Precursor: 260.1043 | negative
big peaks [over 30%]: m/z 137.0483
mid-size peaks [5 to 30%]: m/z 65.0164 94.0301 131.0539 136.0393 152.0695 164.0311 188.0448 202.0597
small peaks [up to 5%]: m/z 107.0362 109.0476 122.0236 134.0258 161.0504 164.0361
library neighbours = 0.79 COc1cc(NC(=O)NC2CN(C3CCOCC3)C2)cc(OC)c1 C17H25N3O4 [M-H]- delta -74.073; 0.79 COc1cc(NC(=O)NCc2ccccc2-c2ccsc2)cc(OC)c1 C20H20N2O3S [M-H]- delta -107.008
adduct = [M-H]-
formula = C13H15N3O3
fragments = 202.0597 C10H8N3O2-; 152.0695 C8H10NO2-; 137.0483 C7H7NO2-; 136.0393 C7H6NO2-; 107.0362 C6H5NO-; 94.0301 C5H4NO-
groups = amide; methoxy; benzene ring; pyrazole
smiles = COc1cc(NC(=O)c2cnn(C)c2)cc(OC)c1
name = N-(3,5-dimethoxyphenyl)-1-methyl-1H-pyrazole-4-carboxamide
instrument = Bruker timsTOF Pro 2
collision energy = 40 eV
ccs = 167.3
